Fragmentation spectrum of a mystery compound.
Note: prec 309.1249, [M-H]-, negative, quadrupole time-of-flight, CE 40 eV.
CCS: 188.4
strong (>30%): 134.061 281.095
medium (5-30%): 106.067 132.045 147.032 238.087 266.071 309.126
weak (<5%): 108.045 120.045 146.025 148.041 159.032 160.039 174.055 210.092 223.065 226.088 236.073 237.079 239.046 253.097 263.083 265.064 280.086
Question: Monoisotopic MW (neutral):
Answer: 310.1317
Question: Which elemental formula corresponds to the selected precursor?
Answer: C18H17N2O3-
Question: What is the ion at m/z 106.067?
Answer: C7H8N-
Question: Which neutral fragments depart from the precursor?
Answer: C2H4 (ethylene) to 281.095
Question: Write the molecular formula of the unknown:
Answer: C18H18N2O3
Question: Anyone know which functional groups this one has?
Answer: amide, benzene ring, pyridine
Question: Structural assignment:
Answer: O=C(Nc1ccc2c(c1)CCCO2)c1cc(C2CC2)[nH]c(=O)c1
